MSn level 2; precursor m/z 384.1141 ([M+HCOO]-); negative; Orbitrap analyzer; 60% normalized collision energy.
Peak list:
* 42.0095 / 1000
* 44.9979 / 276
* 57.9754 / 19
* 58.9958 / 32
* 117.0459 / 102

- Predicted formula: C17H17N5OS
- Annotation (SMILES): Cc1cccc(NC(=O)CCSc2nnnn2-c2ccccc2)c1
